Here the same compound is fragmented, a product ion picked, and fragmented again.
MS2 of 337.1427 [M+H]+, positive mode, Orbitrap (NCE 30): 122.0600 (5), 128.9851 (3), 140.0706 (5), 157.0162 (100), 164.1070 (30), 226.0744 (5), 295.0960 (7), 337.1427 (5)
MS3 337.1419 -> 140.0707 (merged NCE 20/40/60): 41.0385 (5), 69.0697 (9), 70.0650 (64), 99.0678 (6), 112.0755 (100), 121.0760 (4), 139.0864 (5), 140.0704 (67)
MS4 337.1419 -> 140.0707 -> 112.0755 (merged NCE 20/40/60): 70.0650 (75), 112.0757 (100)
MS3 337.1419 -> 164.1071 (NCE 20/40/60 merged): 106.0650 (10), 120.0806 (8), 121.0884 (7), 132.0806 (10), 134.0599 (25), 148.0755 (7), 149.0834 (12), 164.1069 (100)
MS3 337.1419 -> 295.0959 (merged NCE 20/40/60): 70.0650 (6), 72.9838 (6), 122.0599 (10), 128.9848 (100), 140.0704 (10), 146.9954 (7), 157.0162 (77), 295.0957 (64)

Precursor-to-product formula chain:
C16H22ClN4O2+ -(C6H8ClN3O)-> C10H14NO+
C16H22ClN4O2+ -(C3H6)-> C13H16ClN4O2+
FORMULA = C16H21ClN4O2
SMILES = CCn1ncc(Cl)c1C(=O)N1CCCC1c1cc(C(C)C)no1
NAME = 5-[1-(4-CHLORO-1-ETHYL-1H-PYRAZOLE-5-CARBONYL)PYRROLIDIN-2-YL]-3-(PROPAN-2-YL)-1,2-OXAZOLE
